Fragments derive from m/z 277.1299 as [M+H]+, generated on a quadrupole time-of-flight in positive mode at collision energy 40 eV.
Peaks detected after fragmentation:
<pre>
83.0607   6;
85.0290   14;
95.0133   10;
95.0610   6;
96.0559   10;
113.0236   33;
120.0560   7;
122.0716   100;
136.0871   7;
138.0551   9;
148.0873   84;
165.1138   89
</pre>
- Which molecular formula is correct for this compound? C13H16N4O3
- Deduced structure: O=C(O)C1CC1C(=O)N1CCN(c2cccnn2)CC1
